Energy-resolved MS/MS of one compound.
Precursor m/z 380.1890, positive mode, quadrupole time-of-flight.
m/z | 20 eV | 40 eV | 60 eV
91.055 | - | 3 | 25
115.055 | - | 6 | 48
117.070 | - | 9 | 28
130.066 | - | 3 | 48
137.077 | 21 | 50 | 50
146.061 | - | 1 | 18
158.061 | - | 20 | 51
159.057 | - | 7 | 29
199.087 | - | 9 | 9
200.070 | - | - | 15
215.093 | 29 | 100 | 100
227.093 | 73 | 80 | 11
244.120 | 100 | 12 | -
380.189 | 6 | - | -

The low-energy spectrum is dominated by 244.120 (C12H14N5O+), the high-energy spectrum by 215.093 (C11H11N4O+).
Adduct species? [M+H]+
Product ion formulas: 244.120 C12H14N5O+, 227.093 C12H11N4O+, 215.093 C11H11N4O+, 200.070 C10H8N4O+, 137.077 C9H10F+, 117.070 C9H9+, 91.055 C7H7+
What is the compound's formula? C21H22FN5O
Molecular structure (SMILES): Cc1ccc2c(c1)c(=O)n(C)c1nnc(CNC(C)c3ccc(C)c(F)c3)n21
Name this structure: 1-({[1-(3-fluoro-4-methylphenyl)ethyl]amino}methyl)-4,7-dimethyl-4H,5H-[1,2,4]triazolo[4,3-a]quinazolin-5-one
